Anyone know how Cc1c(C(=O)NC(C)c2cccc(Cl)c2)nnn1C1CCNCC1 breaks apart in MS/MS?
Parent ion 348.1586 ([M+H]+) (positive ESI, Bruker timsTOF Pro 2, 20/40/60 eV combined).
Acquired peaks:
"Product m/z","RA","assignment"
"82.0658","307","C5H8N+"
"84.0812","805","C5H10N+"
"103.0548","277","C8H7+"
"136.0764","303",""
"139.0315","479","C8H8Cl+"
"153.1267","409",""
"277.1112","348",""
"348.1593","1000","C17H23ClN5O+"
CCS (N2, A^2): 197.7
